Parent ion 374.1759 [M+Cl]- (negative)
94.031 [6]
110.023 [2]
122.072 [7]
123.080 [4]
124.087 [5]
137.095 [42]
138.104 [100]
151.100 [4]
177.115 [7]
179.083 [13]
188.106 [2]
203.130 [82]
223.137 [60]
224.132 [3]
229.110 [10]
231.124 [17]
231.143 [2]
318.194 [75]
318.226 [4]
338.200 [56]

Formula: C16H26FN5O2
Precursor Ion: C16H26ClFN5O2-
Fragments: 318.194 C16H24N5O2-; 203.130 C11H15N4-; 138.104 C7H12N3-
Smiles: CC(C)(C)c1nc(CN2CC(F)CC2C(=O)N2CCOCC2)n[nH]1
Name: 4-[(2S,4R)-1-[(5-tert-butyl-1H-1,2,4-triazol-3-yl)methyl]-4-fluoropyrrolidine-2-carbonyl]morpholine
Instrument: Bruker timsTOF Pro 2
Collision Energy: 40 eV
Ccs: 189.5
